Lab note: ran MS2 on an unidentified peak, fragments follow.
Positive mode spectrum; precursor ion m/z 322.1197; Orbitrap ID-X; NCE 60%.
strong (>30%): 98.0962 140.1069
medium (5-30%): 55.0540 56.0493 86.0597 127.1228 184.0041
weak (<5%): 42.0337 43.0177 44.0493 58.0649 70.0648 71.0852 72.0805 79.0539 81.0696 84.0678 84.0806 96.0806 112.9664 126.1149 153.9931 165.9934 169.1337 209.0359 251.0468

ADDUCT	[M+H]+
FORMULA	C13H18F3N3OS
SMILES	CC(=O)N1CCN(Cc2ncc(C(F)(F)F)s2)C(C)(C)C1
